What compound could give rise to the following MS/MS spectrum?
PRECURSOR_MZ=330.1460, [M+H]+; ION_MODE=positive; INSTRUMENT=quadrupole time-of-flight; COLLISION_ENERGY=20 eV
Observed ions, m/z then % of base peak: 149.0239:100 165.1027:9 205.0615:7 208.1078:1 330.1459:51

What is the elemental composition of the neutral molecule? C17H19N3O4. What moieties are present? amide, benzene ring. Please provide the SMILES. c1(C)nnc(CC2CCC(NC(=O)c3ccc4c(c3)OCO4)C2)o1. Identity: N-[(1S,3R)-3-[(5-methyl-1,3,4-oxadiazol-2-yl)methyl]cyclopentyl]-1,3-dioxaindane-5-carboxamide.
